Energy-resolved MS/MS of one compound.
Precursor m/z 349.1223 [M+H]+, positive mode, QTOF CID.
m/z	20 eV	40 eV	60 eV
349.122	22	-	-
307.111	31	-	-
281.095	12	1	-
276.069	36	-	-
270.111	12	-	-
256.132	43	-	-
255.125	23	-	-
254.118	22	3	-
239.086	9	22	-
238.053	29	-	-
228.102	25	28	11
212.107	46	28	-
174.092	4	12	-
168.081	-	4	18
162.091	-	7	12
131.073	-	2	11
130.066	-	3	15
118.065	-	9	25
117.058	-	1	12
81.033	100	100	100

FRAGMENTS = 307.111 C15H19N2O3S+; 281.095 C13H17N2O3S+; 276.069 C14H14NO3S+; 239.086 C11H15N2O2S+; 238.053 C11H12NO3S+; 174.092 C11H12NO+; 162.091 C10H12NO+; 131.073 C9H9N+
FORMULA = C17H20N2O4S
NAME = 1-acetyl-N-[(furan-3-yl)methyl]-N,2-dimethyl-2,3-dihydro-1H-indole-5-sulfonamide
SMILES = CC(=O)N1c2ccc(S(=O)(=O)N(C)Cc3ccoc3)cc2CC1C
